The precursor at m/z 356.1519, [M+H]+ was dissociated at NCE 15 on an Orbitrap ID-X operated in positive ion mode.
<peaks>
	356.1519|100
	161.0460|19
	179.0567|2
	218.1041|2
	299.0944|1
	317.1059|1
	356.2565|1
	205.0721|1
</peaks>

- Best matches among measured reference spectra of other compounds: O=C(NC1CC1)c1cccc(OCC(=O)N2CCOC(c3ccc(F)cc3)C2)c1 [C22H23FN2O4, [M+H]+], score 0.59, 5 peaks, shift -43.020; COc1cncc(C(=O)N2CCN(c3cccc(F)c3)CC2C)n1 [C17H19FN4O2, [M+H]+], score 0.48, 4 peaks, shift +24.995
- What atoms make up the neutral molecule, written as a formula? C18H18FN5O2
- How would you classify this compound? Phenylpropanoids and polyketides > Macrolactams
- SMILES: CC1CNC(=O)c2cnn3ccc(nc23)NC(C)c2cc(F)ccc2O1
- Known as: Repotrectinib
